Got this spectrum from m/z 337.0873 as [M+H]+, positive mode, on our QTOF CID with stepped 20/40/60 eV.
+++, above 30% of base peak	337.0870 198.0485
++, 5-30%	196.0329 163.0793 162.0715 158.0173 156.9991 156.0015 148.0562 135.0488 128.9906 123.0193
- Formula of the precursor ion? C15H15ClFN4O2+
- Which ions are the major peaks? 198.0485 C10H10ClFN+, 196.0329 C10H8ClFN+, 158.0173 C7H6ClFN+, 156.0015 C7H4ClFN+, 148.0562 C9H7FN+, 135.0488 C8H6FN+, 128.9906 C6H3ClF+, 123.0193 C5H3N2O2+
- Propose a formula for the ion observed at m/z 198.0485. C10H10ClFN+
- what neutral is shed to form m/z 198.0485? C5H5N3O2
- Empirical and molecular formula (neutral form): C15H14ClFN4O2
- Rings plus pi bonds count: 10
- Inferred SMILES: O=C(NC1CCN(c2ccc(Cl)c(F)c2)C1)c1ccc(=O)[nH]n1
